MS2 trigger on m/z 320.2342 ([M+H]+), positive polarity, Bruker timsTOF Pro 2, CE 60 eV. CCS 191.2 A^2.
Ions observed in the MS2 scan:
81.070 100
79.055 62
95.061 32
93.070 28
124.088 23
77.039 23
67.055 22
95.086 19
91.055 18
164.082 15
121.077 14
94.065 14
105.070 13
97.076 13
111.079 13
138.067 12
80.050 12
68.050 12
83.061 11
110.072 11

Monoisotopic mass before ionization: 319.2260. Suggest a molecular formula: C18H29N3O2. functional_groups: amide; methoxy; pyrazole. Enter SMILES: COCCn1nc(C)c(NC(=O)C2C(C=C(C)C)C2(C)C)c1C.
